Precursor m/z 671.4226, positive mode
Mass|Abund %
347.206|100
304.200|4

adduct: [2M+Na]+
neutral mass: 324.2161
formula: C16H28N4O3
rdbe: 5
smiles: CC(C)(C)C(NC(N)=O)C(=O)N1CCC(N2CCCC2=O)CC1
instrument: Bruker timsTOF Pro 2
collision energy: 60 eV
ccs: 256.7
